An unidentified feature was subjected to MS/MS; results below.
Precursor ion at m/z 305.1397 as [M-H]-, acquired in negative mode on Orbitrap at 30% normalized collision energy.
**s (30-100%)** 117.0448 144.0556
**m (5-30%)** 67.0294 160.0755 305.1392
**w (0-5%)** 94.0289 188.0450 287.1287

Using [M-H]-, the arithmetic 305.1397 + 1.0073 gives 306.1470 Da for M.
Accurate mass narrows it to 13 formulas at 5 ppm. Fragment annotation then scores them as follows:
C10H22N6O3S -1.4 ppm, 70%
C11H15FN10 +1.5 ppm, 87%
C8H16F2N10O -2.2 ppm, 45%
C18H18N4O -3.5 ppm, 98%
Checked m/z 287.1287 again - fits C18H15N4- under C18H18N4O, nothing fits under C11H15FN10.
best_formula=C18H18N4O ppm_error=-3.5 rdbe=12
Interpreting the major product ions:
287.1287 C18H15N4-, loss of water (H2O)
144.0556 C8H6N3-, loss of C10H11NO
67.0294 C3H3N2-, loss of C15H14N2O
Fragment-to-structure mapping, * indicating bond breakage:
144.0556 *c1ccc(-n2cccn2)nc1
67.0294 *n1cccn1
In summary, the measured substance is Cc1cc(C)c(NC(=O)c2ccc(-n3cccn3)nc2)c(C)c1, of composition C18H18N4O.
